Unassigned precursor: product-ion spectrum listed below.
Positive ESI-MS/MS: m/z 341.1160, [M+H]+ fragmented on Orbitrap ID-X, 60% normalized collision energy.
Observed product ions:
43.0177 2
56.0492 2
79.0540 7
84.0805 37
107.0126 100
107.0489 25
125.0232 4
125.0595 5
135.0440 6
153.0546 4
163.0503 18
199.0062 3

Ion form [M+H]+; neutral M computed as 341.1160 - 1.0073 = 340.1087.
The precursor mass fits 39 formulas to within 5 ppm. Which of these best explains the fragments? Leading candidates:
C15H20N2O5S -1.7 ppm, 100%
C13H14F2N6O3 -2.4 ppm, 100%
C14H18FN4O3P -3.9 ppm, 100%
C15H17FN2O6 +4.9 ppm, 99%
Tie-break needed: C15H20N2O5S = C13H14F2N6O3 on fragment coverage. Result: C15H20N2O5S (-1.7 ppm, RDBE 7).
Explained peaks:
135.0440 C8H7O2+, loss of C7H14N2O3S
107.0489 C7H7O+, loss of C8H14N2O4S
107.0126 C6H3O2+, loss of C9H18N2O3S
84.0805 C5H10N+, loss of C10H11NO5S; tetrahydropyridinium (piperidine type)
79.0540 C6H7+, loss of C9H14N2O5S
Fragment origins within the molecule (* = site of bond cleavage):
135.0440 *c1cccc2c1OCCO2
84.0805 *C1CCCCN1*
Match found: C15H20N2O5S / c12c(cccc1S(=O)(=O)N1CCCCC1C(=O)NC)OCCO2
